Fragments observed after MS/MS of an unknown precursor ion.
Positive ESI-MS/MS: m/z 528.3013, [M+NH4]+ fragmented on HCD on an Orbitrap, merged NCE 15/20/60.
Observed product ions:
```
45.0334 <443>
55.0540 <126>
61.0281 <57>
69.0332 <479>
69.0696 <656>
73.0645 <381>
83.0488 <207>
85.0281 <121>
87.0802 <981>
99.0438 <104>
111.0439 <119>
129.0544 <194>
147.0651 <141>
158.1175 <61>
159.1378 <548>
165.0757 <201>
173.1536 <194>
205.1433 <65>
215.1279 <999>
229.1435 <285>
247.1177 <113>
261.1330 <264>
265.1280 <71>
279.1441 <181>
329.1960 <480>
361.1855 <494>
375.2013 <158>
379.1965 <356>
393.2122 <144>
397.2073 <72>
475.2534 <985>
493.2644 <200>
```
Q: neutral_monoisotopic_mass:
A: 510.2676
Q: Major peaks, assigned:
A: 475.2534 C23H39O10+, 215.1279 C11H19O4+, 159.1378 C9H19O2+, 87.0802 C5H11O+, 69.0696 C5H9+
Q: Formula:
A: C23H42O12
Q: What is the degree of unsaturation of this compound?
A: 3
Q: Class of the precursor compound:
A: Depsipeptides
Q: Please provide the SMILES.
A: CCC(C)C(O)C(=O)OC(C(=O)OC(C(=O)OCC(O)C(O)C(O)C(O)CO)C(C)CC)C(C)C
